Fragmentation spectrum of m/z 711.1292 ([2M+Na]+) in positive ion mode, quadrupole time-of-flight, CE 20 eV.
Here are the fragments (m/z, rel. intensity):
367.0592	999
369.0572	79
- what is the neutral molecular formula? C14H12N6O3S
- Looking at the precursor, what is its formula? C28H24N12NaO6S2+
